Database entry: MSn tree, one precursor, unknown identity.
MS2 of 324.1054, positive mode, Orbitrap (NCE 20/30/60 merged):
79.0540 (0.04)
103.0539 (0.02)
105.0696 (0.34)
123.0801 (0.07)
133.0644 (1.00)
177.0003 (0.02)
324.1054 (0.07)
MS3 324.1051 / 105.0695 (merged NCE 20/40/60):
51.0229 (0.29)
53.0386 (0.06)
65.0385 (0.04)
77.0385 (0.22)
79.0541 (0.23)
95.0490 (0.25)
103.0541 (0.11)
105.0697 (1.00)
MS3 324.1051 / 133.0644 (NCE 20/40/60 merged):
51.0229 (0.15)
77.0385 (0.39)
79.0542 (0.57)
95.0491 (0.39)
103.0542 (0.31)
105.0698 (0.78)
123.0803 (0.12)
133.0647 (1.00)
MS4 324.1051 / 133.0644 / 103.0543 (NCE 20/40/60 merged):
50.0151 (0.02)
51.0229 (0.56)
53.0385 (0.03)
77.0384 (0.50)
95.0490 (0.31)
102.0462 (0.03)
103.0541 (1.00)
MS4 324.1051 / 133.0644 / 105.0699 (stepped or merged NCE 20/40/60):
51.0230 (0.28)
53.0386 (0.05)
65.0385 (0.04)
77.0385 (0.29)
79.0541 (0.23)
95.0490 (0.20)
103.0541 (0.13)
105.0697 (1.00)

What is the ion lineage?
C19H18NO2S+, minus C11H9NO2S gives C8H9+
C19H18NO2S+, minus C10H9NOS gives C9H9O+, minus CH2O gives C8H7+
C19H18NO2S+, minus C10H9NOS gives C9H9O+, minus CO gives C8H9+
Q: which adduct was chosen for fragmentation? [M+H-H2O]+. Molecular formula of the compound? C19H19NO3S. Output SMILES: Cc1ccc(C(=O)NCC(O)c2cc(-c3ccco3)cs2)c(C)c1.
